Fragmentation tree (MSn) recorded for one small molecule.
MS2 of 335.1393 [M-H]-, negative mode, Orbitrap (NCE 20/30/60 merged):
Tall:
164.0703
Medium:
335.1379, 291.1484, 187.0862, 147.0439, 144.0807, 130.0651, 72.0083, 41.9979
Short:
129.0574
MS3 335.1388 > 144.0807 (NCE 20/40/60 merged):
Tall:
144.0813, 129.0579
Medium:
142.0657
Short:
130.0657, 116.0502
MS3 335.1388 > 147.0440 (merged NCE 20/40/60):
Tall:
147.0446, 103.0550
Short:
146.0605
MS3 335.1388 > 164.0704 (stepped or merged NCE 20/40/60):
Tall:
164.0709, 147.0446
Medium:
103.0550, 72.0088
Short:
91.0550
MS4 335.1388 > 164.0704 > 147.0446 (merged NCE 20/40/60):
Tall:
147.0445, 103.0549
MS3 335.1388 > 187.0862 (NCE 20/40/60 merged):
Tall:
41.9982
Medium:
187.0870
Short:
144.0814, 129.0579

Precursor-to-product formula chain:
C20H19N2O3- -(C9H8O2)-> C11H11N2O-
Best-fit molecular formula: C20H20N2O3. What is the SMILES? Cc1cc2ccccc2n1CC(=O)NC(Cc1ccccc1)C(=O)O. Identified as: EiM08-12773.
